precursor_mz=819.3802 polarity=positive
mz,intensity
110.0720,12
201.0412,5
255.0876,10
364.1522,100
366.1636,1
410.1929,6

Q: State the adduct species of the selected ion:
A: [2M+H]+
Q: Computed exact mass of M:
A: 409.1862
Q: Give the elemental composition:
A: C20H23N7O3
Q: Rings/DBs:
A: 13
Q: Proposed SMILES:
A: CCOC(=O)c1cnn2c(C(=O)N3CCC(N(C)c4cccnn4)CC3)ccnc12
Q: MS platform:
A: Bruker timsTOF Pro 2
Q: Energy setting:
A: 60 eV
Q: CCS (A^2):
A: 271.3
